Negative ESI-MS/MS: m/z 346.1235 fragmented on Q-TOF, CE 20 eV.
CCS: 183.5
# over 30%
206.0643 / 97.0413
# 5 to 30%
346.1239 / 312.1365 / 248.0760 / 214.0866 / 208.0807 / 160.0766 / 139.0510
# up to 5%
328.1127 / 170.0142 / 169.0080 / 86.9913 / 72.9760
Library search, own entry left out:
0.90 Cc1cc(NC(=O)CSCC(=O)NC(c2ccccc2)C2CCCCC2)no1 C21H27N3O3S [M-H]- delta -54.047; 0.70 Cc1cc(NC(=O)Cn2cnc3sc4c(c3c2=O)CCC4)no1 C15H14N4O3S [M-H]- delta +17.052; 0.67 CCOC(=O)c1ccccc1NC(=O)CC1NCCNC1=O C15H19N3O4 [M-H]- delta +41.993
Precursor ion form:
[M-H]-
Assigned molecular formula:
C17H21N3O3S
Interpreted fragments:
248.0760 C13H14NO2S-, 208.0807 C11H14NOS-, 206.0643 C11H12NOS-, 139.0510 C6H7N2O2-, 97.0413 C4H5N2O-
Propose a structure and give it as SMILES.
CCC(NC(=O)CSCC(=O)Nc1cc(C)on1)c1ccccc1
